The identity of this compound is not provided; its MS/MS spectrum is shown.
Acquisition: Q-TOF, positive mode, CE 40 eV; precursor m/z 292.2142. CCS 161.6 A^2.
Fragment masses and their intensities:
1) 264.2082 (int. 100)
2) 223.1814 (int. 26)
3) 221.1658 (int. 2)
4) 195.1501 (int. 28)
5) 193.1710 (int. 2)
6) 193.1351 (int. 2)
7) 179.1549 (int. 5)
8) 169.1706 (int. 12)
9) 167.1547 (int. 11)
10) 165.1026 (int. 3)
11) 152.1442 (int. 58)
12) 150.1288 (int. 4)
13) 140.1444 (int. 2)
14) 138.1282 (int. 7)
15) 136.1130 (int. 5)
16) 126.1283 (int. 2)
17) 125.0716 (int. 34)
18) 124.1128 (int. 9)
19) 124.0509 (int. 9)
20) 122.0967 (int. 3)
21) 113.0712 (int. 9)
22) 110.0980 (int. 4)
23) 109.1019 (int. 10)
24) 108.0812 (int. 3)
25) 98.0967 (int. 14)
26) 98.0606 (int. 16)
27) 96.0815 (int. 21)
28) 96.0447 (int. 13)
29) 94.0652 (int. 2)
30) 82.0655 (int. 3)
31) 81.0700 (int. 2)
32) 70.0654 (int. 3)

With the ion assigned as [M+H]+, the free molecule has mass 292.2142 - 1.0073 = 291.2069.
My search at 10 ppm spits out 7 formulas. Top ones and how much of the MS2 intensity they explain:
C12H26FN5O2 -0.4 ppm, 73%
C13H30N3O2P -2.2 ppm, 65%
C15H25N5O +3.5 ppm, 99%
C12H29N5OS -8.1 ppm, 42%
Top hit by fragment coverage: C15H25N5O [+3.5 ppm, RDBE 6]
Assigned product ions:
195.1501 C11H19N2O+, loss of C4H7N3
152.1442 C10H18N+, loss of C5H8N4O
98.0967 C6H12N+, loss of C9H14N4O
98.0606 C5H8NO+, loss of C10H18N4
96.0815 C6H10N+, loss of C9H16N4O
Suggested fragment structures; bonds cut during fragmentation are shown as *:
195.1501 *C(=O)N1CCC(C2CCN(C)CC2)C1
152.1442 *CCC(C*)C1CCN(C)CC1
98.0967 *C1CCN(C)CC1
98.0606 *C(=O)N1CCC(*)C1
So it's CN1CCC(C2CCN(C(=O)Cc3cnnn3C)C2)CC1, which fits C15H25N5O.
Some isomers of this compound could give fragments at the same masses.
